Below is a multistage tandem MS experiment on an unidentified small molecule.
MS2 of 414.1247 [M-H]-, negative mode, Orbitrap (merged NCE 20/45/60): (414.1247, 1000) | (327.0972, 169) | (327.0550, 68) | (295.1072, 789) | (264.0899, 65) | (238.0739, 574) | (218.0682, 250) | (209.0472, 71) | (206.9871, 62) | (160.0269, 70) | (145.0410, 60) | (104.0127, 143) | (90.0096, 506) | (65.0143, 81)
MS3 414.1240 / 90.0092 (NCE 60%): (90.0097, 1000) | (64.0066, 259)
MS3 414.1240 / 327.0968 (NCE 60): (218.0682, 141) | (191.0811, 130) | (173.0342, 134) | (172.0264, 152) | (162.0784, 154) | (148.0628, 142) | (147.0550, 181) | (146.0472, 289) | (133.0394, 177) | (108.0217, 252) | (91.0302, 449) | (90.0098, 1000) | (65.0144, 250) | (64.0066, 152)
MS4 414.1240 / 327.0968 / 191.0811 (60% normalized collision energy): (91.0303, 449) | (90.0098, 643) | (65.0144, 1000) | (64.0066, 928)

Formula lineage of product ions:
C19H20N5O4S-, minus C15H20N2O4S gives C4N3-
- Formula: C19H21N5O4S
- SMILES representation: N#Cc1c(N2CCOCC2)n[nH]c1NC(=O)c1ccc(S(=O)(=O)CC2CC2)cc1
